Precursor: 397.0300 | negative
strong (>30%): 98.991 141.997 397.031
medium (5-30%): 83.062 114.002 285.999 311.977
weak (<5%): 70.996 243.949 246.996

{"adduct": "[M-H]-", "candidate_formulas": "C16H16Cl2N4O2S (+0.4 ppm), C15H5ClF2N10 (+4.4 ppm), C19H8F2N2O6 (+5.6 ppm); 251 CHNOPSFCl formulas within 10 ppm", "formula": "C16H16Cl2N4O2S", "fragments": "311.977 C12H8Cl2N3OS-; 285.999 C11H10Cl2N3S-; 243.949 C8H4Cl2N3S-; 141.997 C5H4NO2S-; 114.002 C4H4NOS-; 98.991 C4H3OS-; 70.996 C3H3S-", "smiles": "CC(C)n1c(SC2CCC(=O)NC2=O)nnc1-c1ccc(Cl)cc1Cl", "name": "3-{[5-(2,4-dichlorophenyl)-4-(propan-2-yl)-4H-1,2,4-triazol-3-yl]sulfanyl}piperidine-2,6-dione", "instrument": "Bruker timsTOF Pro 2", "collision_energy": "20/40/60 eV combined", "ccs": "189.4"}
